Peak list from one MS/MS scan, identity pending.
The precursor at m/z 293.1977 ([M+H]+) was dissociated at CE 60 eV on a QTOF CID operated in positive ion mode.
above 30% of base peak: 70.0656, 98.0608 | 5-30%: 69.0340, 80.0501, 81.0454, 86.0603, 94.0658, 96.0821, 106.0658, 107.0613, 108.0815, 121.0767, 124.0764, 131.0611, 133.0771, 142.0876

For [M+H]+ the neutral molecule weighs 293.1977 - 1.0073 = 292.1904.
My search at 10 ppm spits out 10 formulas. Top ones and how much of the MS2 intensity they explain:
C15H24N4O2 +1.7 ppm, 97%
C12H25FN4O3 -2.2 ppm, 64%
C8H21FN10O +7.0 ppm, 76%
The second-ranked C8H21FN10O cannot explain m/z 142.0876, whereas C15H24N4O2 assigns it as C7H12NO2+.
In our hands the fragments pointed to C15H24N4O2: +1.7 ppm, RDBE 6.
Working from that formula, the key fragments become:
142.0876 C7H12NO2+, loss of C8H13N3
108.0815 C7H10N+, loss of C8H15N3O2
98.0608 C5H8NO+, loss of C10H17N3O
96.0821 C6H10N+, loss of C9H15N3O2
86.0603 C4H8NO+, loss of C11H17N3O
81.0454 C4H5N2+, loss of C11H20N2O2
80.0501 C5H6N+, loss of C10H19N3O2
70.0656 C4H8N+, loss of C11H17N3O2; pyrrolinium (proline/pyrrolidine immonium)
69.0340 C4H5O+, loss of C11H20N4O
Taken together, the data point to O=C1CCCN1CC(O)CN1CCCC(c2ccn[nH]2)C1 (C15H24N4O2).
